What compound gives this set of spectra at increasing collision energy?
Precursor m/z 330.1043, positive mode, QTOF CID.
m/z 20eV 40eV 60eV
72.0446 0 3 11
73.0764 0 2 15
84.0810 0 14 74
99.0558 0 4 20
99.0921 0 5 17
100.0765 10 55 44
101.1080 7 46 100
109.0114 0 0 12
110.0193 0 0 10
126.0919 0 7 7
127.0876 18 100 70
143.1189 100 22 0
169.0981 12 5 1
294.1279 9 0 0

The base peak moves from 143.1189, C7H15N2O+, at the lowest energy to 101.1080, C5H13N2+, at the highest.
- Ion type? [M+H]+
- Determine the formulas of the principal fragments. 169.0981 C8H13N2O2+, 143.1189 C7H15N2O+, 127.0876 C6H11N2O+, 110.0193 C6H6S+, 109.0114 C6H5S+, 101.1080 C5H13N2+, 100.0765 C5H10NO+, 99.0921 C5H11N2+
- Chemical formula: C14H20ClN3O2S
- Give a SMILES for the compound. CC(=O)N1CCCN(C(=O)NCCc2ccc(Cl)s2)CC1
- Annotated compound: 4-acetyl-N-[2-(5-chlorothiophen-2-yl)ethyl]-1,4-diazepane-1-carboxamide
